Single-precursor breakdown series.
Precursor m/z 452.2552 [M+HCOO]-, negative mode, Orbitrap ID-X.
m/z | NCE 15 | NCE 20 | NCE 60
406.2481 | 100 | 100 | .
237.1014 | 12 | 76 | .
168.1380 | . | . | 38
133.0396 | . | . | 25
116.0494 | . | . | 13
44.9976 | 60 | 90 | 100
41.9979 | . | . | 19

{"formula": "C25H33N3O2", "smiles": "CC(C)C1CCC(C(=O)NC(Cc2ccccc2)C(=O)NCc2ccccn2)CC1"}
